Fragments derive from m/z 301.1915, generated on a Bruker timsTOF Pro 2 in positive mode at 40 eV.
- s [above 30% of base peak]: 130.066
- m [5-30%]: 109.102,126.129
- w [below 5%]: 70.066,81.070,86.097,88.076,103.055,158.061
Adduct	[M+H]+
Formula	C18H24N2O2
Diagnostic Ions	130.066 = indolylmethyl (quinolinium)
Groups	amide; benzene ring; indole
Name	2-(1H-indol-3-yl)-N-(2,2,5,5-tetramethyloxolan-3-yl)acetamide
Smiles	CC1(C)CC(NC(=O)Cc2c[nH]c3ccccc23)C(C)(C)O1
